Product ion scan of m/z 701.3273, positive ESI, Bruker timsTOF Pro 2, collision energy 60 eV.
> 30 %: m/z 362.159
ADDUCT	[2M+Na]+
FORMULA	C18H21N5O2
FRAGMENTS	362.159 C18H21N5NaO2+
